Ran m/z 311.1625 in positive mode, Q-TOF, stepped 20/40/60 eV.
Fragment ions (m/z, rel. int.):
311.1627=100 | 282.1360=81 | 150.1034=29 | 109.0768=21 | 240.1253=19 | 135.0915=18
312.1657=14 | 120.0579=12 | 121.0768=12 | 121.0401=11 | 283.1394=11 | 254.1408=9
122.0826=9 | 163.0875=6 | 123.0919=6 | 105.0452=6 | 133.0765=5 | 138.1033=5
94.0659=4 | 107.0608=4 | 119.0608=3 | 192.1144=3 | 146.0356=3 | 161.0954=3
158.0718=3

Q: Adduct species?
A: [M+H]+
Q: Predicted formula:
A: C16H18N6O
Q: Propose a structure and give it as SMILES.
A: Cc1c(C2CNCC2c2nc(-c3ccncc3)no2)cnn1C
